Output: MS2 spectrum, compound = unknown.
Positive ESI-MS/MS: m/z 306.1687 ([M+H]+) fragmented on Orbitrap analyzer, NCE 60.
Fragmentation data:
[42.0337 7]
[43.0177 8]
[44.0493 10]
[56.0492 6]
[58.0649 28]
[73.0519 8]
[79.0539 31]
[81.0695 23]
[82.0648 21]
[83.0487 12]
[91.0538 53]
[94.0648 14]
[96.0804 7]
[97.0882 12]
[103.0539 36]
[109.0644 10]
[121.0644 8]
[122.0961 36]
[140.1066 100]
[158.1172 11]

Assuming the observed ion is [M+H]+, M is 306.1687 - 1.0073 = 305.1614 Da.
The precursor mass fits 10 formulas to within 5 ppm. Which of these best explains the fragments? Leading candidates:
C11H24N5O3P -0.8 ppm, 92%
C10H20FN7O3 +0.8 ppm, 92%
C17H23NO4 -4.2 ppm, 100%
C13H19N7O2 +4.6 ppm, 100%
Explained-intensity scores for C17H23NO4 and C13H19N7O2 are indistinguishable; the molecular formula is C17H23NO4 (-4.2 ppm, RDBE 7).
Here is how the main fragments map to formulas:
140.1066 C8H14NO+, loss of C9H10O3
122.0961 C8H12N+, loss of C9H12O4
103.0539 C8H7+, loss of C9H17NO4
91.0538 C7H7+, loss of C10H17NO4; benzyl/tropylium
81.0695 C6H9+, loss of C11H15NO4
79.0539 C6H7+, loss of C11H17NO4
58.0649 C3H8N+, loss of C14H16O4
Candidate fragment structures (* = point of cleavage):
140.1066 *C1CC2CC(O)C(C1)N2C
122.0961 *C1CC2CC(*)C(C1)N2C
103.0539 *CC(*)c1ccccc1
91.0538 *C(*)c1ccccc1
Biosynthetic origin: Alkaloids / Ornithine alkaloids
Output: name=anisodamine; formula=C17H23NO4; smiles=CN1C2CC(OC(=O)C(CO)c3ccccc3)CC1C(O)C2
FYI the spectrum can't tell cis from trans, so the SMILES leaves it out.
